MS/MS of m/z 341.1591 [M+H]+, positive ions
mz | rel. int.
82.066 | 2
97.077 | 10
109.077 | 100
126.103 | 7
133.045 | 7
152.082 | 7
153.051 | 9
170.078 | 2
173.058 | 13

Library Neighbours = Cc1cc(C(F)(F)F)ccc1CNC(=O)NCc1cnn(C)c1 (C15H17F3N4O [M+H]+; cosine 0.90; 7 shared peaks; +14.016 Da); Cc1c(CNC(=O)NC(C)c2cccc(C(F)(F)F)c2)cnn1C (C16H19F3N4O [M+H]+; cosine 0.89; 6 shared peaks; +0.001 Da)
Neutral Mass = 340.1511
Formula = C16H19F3N4O
Groups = urea, benzene ring, pyrazole, trifluoromethyl
Smiles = CC(NC(=O)NCCc1ccnn1C)c1ccc(C(F)(F)F)cc1
Instrument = Bruker timsTOF Pro 2
Collision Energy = 40 eV
Ccs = 168.3
